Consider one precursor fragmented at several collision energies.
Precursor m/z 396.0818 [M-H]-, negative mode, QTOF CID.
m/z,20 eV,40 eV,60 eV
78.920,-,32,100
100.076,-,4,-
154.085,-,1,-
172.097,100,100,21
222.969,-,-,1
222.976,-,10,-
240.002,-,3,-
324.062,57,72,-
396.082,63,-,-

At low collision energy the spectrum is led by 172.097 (C8H14NO3-); at high energy, 78.920 (Br-) takes over.
Question: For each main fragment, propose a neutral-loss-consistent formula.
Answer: 324.062 C15H19BrNO2-; 222.976 C10H8BrO-; 172.097 C8H14NO3-; 78.920 Br-
Question: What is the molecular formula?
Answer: C18H24BrNO4
Question: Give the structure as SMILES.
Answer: Cc1cc(CCC(=O)N(CCC(=O)O)C2CCOCC2)ccc1Br
